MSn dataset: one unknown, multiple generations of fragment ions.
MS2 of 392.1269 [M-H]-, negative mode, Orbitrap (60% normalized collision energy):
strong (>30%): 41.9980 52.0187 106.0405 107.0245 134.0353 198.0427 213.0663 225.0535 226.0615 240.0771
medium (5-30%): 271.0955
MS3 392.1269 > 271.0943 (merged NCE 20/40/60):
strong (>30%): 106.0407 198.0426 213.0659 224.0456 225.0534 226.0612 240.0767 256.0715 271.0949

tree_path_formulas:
C18H22N3O5S- -(C4H9O2S)-> C14H13N3O3-
Q: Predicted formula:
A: C18H23N3O5S
Q: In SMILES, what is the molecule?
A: c1ccc(C(=O)Nc2c3c(nn2C(C)(C)C)CS(=O)(=O)C3)c(OC)c1OC
